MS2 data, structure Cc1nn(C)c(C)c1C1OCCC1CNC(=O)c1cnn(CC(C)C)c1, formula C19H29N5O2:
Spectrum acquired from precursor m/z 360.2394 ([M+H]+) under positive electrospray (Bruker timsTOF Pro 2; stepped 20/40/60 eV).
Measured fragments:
major (above 30% of base peak) | 181.1341 [C10H17N2O+], 151.0872 [C8H11N2O+], 193.1342 [C11H17N2O+], 250.1558 [C13H20N3O2+], 95.0244 [C4H3N2O+], 83.0491 [C5H7O+]
moderate (5-30%) | 165.1392 [C10H17N2+], 82.0652 [C5H8N+], 111.0921 [C6H11N2+], 151.1235 [C9H15N2+], 123.0922 [C7H11N2+]
CCS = 190.2
